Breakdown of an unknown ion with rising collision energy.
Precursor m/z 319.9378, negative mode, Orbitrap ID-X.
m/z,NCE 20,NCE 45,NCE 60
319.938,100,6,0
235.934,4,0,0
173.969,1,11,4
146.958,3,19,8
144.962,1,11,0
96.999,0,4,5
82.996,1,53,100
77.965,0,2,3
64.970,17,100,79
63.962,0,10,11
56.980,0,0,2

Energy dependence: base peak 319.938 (C11H8Cl2NO2S2-) at low CE -> 82.996 (C4H3S-) at high CE.
adduct: [M-H]-
fragments: 173.969 C5H4NO2S2-; 146.958 C4H3O2S2-; 144.962 C6H3Cl2-; 82.996 C4H3S-; 64.970 HO2S-; 63.962 O2S-
formula: C11H9Cl2NO2S2
smiles: O=S(=O)(NCc1ccc(Cl)cc1Cl)c1cccs1
